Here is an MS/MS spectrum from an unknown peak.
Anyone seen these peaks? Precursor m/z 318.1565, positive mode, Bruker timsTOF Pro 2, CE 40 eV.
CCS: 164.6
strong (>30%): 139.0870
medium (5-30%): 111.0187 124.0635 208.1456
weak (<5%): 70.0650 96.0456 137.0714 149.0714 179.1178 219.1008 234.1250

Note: [M+H]+ assumed; M = 318.1565 - 1.0073 = 317.1492 Da.
31 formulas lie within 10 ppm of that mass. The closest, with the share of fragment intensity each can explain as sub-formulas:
C15H19N5O3 +1.4 ppm, 100%
C12H20FN5O4 -2.2 ppm, 100%
C10H20ClN9O +4.1 ppm, 100%
C9H20N9O2P +4.6 ppm, 100%
Result: C15H19N5O3 (+1.4 ppm, RDBE 9). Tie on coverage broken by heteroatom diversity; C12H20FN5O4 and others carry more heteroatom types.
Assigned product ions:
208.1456 C11H18N3O+, loss of C4H2N2O2
139.0870 C7H11N2O+, loss of C8H9N3O2
111.0187 C4H3N2O2+, loss of C11H17N3O
70.0650 C4H8N+, loss of C11H12N4O3; pyrrolinium (proline/pyrrolidine immonium)
Pieces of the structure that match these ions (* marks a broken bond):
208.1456 *N1CCC(Oc2cccnc2N(C)C)C1
139.0870 *Oc1cccnc1N(C)C
111.0187 *C(=O)Nc1ccon1
70.0650 *C1CCN(*)C1
This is 3-{[2-(dimethylamino)pyridin-3-yl]oxy}-N-(1,2-oxazol-3-yl)pyrrolidine-1-carboxamide (C15H19N5O3): CN(C)c1ncccc1OC1CCN(C(=O)Nc2ccon2)C1
